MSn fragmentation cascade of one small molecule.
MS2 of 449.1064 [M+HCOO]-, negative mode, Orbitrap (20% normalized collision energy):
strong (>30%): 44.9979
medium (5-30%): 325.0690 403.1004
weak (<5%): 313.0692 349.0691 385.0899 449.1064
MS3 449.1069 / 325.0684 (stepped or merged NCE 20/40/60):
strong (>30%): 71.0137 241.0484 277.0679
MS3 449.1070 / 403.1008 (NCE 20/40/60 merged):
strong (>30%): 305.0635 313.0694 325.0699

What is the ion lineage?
C22H22FO7S-, minus CH2O2 gives C21H20FO5S-
Question: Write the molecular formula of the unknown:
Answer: C21H21FO5S
Question: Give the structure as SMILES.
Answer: OCC1OC(c2ccc(F)c(Cc3cc4ccccc4s3)c2)C(O)C(O)C1O
Question: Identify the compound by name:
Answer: Ipragliflozin
